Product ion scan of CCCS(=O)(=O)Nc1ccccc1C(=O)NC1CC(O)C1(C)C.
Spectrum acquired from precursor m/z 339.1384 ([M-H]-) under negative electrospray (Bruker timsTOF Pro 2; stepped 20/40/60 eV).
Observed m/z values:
MZ	I(rel) [%]	Annotation
92.051	8	C6H6N-
117.046	15	C7H5N2-
135.057	11	C7H7N2O-
143.062	6	C9H7N2-
145.041	14	C8H5N2O-
159.056	2	C9H7N2O-
161.072	22	C9H9N2O-
189.104	8	C11H13N2O-
233.130	12	C13H17N2O2-
241.065	4	C10H13N2O3S-
267.081	5	C12H15N2O3S-
339.139	100	C16H23N2O4S-
